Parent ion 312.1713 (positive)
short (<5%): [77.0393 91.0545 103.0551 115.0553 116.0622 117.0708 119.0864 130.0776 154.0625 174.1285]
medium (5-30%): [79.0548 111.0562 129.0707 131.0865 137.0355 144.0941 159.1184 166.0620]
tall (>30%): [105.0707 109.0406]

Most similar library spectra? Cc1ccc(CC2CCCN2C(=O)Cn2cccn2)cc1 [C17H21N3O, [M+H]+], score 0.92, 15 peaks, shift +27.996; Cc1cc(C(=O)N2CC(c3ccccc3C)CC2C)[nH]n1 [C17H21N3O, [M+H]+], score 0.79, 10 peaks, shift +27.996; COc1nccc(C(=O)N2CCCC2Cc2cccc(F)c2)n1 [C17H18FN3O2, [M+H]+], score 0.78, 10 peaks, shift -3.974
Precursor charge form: [M+H]+
Formula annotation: C18H21N3O2
Determine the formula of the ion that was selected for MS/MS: C18H22N3O2+
Present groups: amide; methoxy; benzene ring; pyrrolidine; pyrimidine
Q: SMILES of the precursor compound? COc1nccc(C(=O)N2CCCC2Cc2ccc(C)cc2)n1
Instrument: Bruker timsTOF Pro 2
Energy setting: 40 eV
CCS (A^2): 165.8
